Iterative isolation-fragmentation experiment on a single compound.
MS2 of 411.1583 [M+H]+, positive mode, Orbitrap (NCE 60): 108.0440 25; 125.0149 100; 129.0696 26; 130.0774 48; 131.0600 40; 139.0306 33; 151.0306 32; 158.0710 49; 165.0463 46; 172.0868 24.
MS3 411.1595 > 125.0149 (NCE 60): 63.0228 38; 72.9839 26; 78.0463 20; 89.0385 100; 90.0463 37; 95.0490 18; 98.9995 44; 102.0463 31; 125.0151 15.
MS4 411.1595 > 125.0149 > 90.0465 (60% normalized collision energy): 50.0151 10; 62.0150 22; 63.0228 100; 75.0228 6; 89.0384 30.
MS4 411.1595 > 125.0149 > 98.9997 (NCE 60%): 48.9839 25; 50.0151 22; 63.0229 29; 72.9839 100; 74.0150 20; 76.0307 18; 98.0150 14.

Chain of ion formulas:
C22H24ClN4O2+ -(C15H18N4O2)-> C7H6Cl+ -(Cl)-> C7H6+
C22H24ClN4O2+ -(C15H18N4O2)-> C7H6Cl+ -(C2H2)-> C5H4Cl+
1. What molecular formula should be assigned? C22H23ClN4O2
2. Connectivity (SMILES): Cc1nccn1-c1ncccc1CNC(=O)C1(c2ccccc2Cl)CCOCC1
